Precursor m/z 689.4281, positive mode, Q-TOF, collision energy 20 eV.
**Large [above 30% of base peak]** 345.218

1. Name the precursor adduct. [2M+H]+
2. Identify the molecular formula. C20H28N2O3
